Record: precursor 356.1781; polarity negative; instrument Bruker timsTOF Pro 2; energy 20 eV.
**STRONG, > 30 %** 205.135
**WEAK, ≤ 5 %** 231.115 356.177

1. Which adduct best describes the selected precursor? [M-H]-
2. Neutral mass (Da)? 357.1853
3. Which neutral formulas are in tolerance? C20H24FN3O2 (+0.3 ppm), C23H23N3O (+3.5 ppm), C10H25F2N9OS (-4.8 ppm), C17H28ClN3O3 (+9.7 ppm); 43 CHNOPSFCl formulas within 10 ppm
4. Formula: C20H24FN3O2
5. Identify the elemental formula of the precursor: C20H23FN3O2-
6. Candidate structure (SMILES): CCCC(NC(=O)NCc1ccc(F)cc1)C(=O)NCc1ccccc1
